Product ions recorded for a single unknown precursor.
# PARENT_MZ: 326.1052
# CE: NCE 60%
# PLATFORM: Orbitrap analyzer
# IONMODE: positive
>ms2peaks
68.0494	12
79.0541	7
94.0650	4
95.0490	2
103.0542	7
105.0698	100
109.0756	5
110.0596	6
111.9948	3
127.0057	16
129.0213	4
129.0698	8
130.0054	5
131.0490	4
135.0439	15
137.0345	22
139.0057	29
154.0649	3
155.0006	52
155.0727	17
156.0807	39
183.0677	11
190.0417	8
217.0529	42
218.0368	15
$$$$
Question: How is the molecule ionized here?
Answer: [M+H]+
Question: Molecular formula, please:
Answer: C18H16ClN3O
Question: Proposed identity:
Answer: EiM08-39230
Question: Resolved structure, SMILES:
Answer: O=C(CC(c1ccccc1)n1cccc1)Nc1ccc(Cl)nc1
